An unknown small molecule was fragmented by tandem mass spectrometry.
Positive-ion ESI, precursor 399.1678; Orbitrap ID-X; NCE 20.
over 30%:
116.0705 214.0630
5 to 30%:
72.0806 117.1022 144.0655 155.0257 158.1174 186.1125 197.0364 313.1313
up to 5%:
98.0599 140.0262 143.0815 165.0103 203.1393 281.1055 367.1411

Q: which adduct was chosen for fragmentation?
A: [M+H]+
Q: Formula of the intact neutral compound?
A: C19H27ClN2O5
Q: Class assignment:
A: Organic acids and derivatives > Peptidomimetics > Hybrid peptides
Q: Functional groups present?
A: ester, amide, methoxy, carbamate, benzene ring, aryl chloride
Q: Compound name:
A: (S,S)-Valifenalate
Q: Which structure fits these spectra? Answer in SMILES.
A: COC(=O)CC(NC(=O)C(NC(=O)OC(C)C)C(C)C)c1ccc(Cl)cc1
